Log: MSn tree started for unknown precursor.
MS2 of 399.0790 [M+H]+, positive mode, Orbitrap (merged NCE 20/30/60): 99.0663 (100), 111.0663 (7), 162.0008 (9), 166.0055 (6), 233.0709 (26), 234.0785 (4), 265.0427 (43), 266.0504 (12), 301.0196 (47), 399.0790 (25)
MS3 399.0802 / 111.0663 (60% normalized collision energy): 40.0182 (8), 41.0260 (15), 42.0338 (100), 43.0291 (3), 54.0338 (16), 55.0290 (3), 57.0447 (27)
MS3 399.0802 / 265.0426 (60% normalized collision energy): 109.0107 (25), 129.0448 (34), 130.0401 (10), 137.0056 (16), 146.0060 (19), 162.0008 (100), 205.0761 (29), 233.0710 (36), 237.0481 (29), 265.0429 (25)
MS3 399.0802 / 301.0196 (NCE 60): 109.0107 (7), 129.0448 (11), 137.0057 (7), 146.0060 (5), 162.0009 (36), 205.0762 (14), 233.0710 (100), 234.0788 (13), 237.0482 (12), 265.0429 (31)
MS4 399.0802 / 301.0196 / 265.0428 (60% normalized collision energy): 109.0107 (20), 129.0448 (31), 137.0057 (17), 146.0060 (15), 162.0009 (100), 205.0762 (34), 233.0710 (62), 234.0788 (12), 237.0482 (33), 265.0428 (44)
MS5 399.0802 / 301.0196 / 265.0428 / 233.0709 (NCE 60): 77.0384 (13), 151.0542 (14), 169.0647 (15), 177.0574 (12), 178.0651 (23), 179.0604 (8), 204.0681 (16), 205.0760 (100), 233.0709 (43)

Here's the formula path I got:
C18H16ClN6OS+, minus C3H7ClN4 gives C15H9N2OS+
C18H16ClN6OS+, minus C3H6N4 gives C15H10ClN2OS+, minus ClH gives C15H9N2OS+, minus S gives C15H9N2O+
1. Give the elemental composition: C18H15ClN6OS
2. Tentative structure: c1ccc(-n2c(CSc3nnc(C)n3N)nc3ccccc3c2=O)c(Cl)c1
3. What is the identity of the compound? 2-{[(4-amino-5-methyl-4H-1,2,4-triazol-3-yl)thio]methyl}-3-(2-chlorophenyl)-4(3H)-quinazolinone
